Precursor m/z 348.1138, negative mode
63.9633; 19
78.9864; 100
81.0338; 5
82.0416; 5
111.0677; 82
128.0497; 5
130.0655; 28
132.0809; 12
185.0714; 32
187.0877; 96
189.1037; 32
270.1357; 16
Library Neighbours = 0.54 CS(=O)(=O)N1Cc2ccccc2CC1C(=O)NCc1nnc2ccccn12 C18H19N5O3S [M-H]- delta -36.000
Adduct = [M-H]-
Formula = C15H19N5O3S
Groups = amide; sulfonamide; benzene ring
Smiles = CN(Cc1nnc[nH]1)C(=O)C1Cc2ccccc2CN1S(C)(=O)=O
Instrument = Bruker timsTOF Pro 2
Collision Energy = 40 eV
Ccs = 177.4
